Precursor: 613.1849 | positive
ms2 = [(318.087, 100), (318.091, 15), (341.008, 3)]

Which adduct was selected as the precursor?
[2M+Na]+
Empirical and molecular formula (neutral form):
C15H18ClNO3
MS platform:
Bruker timsTOF Pro 2
CE:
40 eV
